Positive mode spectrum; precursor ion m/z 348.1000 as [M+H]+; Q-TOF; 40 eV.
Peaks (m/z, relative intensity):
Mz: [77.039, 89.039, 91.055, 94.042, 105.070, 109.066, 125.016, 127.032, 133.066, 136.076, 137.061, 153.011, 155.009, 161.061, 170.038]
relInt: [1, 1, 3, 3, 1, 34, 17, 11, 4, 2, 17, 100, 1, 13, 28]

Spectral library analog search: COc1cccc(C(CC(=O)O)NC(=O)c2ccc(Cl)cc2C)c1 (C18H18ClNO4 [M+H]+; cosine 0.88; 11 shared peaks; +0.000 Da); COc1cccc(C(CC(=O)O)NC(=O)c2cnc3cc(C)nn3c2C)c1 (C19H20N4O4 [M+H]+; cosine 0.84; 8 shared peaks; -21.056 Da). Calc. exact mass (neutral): 347.0924. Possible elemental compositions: C18H18ClNO4 (+0.8 ppm), C11H18ClN7O2S (-1.1 ppm), C16H14FN3O5 (+2.8 ppm), C14H11F2N7O2 (-4.3 ppm), C15H15FN5O2P (-5.8 ppm); 87 CHNOPSFCl formulas within 10 ppm. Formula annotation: C18H18ClNO4. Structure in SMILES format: COc1cccc(C(CC(=O)O)NC(=O)c2cccc(C)c2Cl)c1. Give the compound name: 3-[(2-chloro-3-methylphenyl)formamido]-3-(3-methoxyphenyl)propanoic acid.
